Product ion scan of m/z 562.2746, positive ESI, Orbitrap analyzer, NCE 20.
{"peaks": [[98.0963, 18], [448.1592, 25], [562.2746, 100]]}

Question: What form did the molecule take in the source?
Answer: [M+H]+
Question: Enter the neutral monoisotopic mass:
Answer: 561.2675
Question: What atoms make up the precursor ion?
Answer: C27H35F3N7O3+
Question: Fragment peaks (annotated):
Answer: 448.1592 C21H21F3N5O3+; 98.0963 C6H12N+
Question: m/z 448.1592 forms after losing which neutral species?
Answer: C6H14N2
Question: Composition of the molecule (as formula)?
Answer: C27H34F3N7O3
Question: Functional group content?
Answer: amide, lactam, methoxy, tertiary amine, aniline nitrogen, benzene ring, piperidine
Question: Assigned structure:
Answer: COc1cc(C(=O)NC2CCN(C)CC2)c(F)cc1Nc1ncc2c(n1)N(C1CCCC1)CC(F)(F)C(=O)N2C
